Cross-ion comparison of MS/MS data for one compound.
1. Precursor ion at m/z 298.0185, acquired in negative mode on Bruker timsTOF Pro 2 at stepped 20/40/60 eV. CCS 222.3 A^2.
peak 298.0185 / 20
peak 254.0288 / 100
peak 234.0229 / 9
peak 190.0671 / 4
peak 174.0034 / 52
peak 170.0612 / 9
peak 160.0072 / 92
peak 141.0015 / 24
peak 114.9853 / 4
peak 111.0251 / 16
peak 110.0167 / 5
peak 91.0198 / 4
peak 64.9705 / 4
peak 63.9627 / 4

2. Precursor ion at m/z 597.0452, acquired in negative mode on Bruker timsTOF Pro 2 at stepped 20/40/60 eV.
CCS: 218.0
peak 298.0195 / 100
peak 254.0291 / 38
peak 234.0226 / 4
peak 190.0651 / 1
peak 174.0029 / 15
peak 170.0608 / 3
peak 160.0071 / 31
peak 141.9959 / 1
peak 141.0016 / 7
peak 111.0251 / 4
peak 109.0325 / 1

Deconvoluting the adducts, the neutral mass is 299.0258 from 298.0185 as [M-H]-, 299.0262 from 597.0452 as [2M-H]-.
{"formula": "C12H10FNO5S", "fragments": "from the [2M-H]- precursor, 298.0195 C12H9FNO5S-; 254.0291 C11H9FNO3S-; 174.0029 C6H5FNO2S-; 141.0016 C6H5O2S-; 111.0251 C6H4FO-", "smiles": "c1(CNS(=O)(=O)c2cc(C(=O)O)ccc2F)ccco1"}
